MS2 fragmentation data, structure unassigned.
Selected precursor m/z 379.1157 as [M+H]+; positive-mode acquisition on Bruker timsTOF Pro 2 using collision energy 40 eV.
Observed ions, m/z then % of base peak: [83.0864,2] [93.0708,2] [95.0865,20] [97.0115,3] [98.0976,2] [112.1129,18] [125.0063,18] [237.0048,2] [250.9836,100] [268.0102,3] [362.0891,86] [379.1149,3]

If [M+H]+ is correct, the neutral compound is 379.1157 - 1.0073 = 378.1084 Da.
Of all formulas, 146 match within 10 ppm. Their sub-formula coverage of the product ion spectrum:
C18H20ClFN4S +0.8 ppm, 99%
C8H18ClF3N10S +1.9 ppm, 99%
C16H19N4O5P -2.3 ppm, 100%
C10H15F5N6O4 +2.5 ppm, 99%
C18H22N2O3S2 +3.3 ppm, 100%
Coverage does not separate C18H22N2O3S2 from C16H19N4O5P; the formula is C18H22N2O3S2 (+3.3 ppm, RDBE 9).
Breaking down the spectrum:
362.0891 C18H20NO3S2+, loss of ammonia (H3N)
250.9836 C11H7O3S2+, loss of C7H16N2
125.0063 C6H5OS+, loss of C12H18N2O2S
112.1129 C7H14N+, loss of C11H9NO3S2
95.0865 C7H11+, loss of C11H12N2O3S2
Pieces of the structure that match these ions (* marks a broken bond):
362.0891 *CC1C(C)CCCN1C(=O)c1ccc(S(=O)(=O)c2ccccc2)s1
250.9836 *C(=O)c1ccc(S(=O)(=O)c2ccccc2)s1
The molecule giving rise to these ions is CC1CCCN(C(=O)c2ccc(S(=O)(=O)c3ccccc3)s2)C1CN (C18H22N2O3S2).
Record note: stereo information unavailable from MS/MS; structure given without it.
